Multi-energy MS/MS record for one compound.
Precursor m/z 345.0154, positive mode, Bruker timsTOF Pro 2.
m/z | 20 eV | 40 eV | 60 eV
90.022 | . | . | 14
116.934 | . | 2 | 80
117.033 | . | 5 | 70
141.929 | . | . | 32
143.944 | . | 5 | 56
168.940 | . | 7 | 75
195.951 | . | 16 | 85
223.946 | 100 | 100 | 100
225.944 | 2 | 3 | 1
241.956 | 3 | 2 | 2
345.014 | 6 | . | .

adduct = [M+H]+
fragments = 223.946 C7H3BrN3O+
formula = C12H11BrF2N4O
smiles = O=C(c1cc2ncc(Br)cn2n1)N(CC(F)F)C1CC1
name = 6-bromo-N-cyclopropyl-N-(2,2-difluoroethyl)pyrazolo[1,5-a]pyrimidine-2-carboxamide
